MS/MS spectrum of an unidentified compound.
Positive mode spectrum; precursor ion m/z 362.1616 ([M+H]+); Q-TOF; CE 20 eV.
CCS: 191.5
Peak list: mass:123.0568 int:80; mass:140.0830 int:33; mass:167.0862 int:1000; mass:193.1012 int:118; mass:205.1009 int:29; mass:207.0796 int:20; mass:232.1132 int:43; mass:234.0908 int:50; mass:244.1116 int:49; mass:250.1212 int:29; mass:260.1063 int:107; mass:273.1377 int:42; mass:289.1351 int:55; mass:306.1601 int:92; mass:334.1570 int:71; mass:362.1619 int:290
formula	C20H19N5O2
smiles	NC(=O)c1cn(C2CN(C(=O)C(c3ccccc3)c3ccccc3)C2)nn1
